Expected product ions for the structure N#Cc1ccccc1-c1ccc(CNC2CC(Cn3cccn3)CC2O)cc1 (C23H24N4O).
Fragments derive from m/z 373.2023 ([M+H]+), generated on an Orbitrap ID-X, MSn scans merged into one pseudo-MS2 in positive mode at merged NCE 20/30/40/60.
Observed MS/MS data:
Abundant, over 30%	165.0698 [C13H9+]; 192.0806 [C14H10N+]
Less abundant, 5 to 30%	164.0620 [C13H8+]; 163.0542 [C13H7+]; 177.0573 [C13H7N+]; 190.0650 [C14H8N+]; 114.0912 [C6H12NO+]; 115.0542 [C9H7+]; 79.0542 [C6H7+]; 139.0542; 287.1543 [C20H19N2+]; 191.0728 [C14H9N+]; 150.0463 [C12H6+]
Low abundance, up to 5%	95.0491 [C6H7O+]; 147.0916 [C9H11N2+]; 77.0385 [C6H5+]; 166.0651; 69.0446 [C3H5N2+]; 355.1913 [C23H23N4+]; 152.0619 [C12H8+]
